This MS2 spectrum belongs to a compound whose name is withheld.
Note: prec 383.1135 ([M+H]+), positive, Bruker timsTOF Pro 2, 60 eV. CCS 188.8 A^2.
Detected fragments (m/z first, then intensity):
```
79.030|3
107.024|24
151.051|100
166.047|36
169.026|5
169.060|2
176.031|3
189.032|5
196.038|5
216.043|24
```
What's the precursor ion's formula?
C17H15F4N4O2+
Fragment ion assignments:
216.043 C10H6F4N+, 151.051 C7H7N2O2+, 107.024 C5H3N2O+
So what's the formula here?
C17H14F4N4O2
Substructure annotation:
amide, benzene ring, indole, imidazole, trifluoromethyl, aryl fluoride
Propose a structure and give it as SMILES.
O=C(NC(c1c[nH]c2cccc(F)c12)C(F)(F)F)c1cn2c(n1)COCC2
